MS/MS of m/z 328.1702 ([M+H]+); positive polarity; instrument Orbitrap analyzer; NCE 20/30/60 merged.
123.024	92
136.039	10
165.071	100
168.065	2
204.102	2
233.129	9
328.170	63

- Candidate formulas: C20H22FNO2 (-1.6 ppm), C13H22FN7S (-3.7 ppm), C11H25N3O8 (-3.8 ppm), C15H25F4NS (-4.5 ppm); 17 CHNOPSFCl formulas within 5 ppm
- what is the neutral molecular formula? C20H22FNO2
- What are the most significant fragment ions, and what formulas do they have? 165.071 C10H10FO+, 123.024 C7H4FO+
- Unsaturation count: 10
- In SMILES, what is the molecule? O=C(CCCN1CCOC(c2ccccc2)C1)c1ccc(F)cc1
